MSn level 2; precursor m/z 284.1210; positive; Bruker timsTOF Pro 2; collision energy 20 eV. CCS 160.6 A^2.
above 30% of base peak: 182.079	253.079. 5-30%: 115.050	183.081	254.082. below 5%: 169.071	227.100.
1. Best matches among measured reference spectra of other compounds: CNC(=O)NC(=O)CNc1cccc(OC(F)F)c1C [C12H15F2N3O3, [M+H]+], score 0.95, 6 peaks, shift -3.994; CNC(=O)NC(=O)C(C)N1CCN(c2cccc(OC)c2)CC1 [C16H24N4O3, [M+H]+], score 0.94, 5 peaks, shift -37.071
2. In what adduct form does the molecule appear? [M+H]+
3. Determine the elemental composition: C13H15F2N3O2
4. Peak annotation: 253.079 C12H11F2N2O2+, 182.079 C10H10F2N+, 115.050 C4H7N2O2+
5. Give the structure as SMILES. Fc1cc2c(cc1F)CCCN2CC(=O)NC(=O)NC
